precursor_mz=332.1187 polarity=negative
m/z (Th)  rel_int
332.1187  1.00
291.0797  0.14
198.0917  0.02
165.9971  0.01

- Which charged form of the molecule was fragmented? [M-H]-
- Enter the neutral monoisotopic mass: 333.1259
- Formula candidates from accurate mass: C15H19N5O2S (+0.1 ppm), C11H24FNO7S (+0.7 ppm), C12H26ClFNO4P (-3.7 ppm), C8H22ClFN7O2P (+4.4 ppm); 30 CHNOPSFCl formulas within 5 ppm
- Give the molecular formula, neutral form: C15H19N5O2S
- Annotated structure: C=CCNc1n[nH]c(-c2cccc(S(=O)(=O)N3CCCC3)c2)n1
- MS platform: Orbitrap ID-X
- Collision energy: NCE 20
